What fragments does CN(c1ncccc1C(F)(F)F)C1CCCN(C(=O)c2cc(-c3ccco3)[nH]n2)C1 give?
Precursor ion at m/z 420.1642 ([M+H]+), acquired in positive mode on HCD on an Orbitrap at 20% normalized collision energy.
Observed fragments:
**tall** 244.108 [C13H14N3O2+]
**medium** 420.164 [C20H21F3N5O2+]; 135.104; 84.080 [C5H10N+]
**short** 190.061 [C9H8N3O2+]; 179.045; 150.090
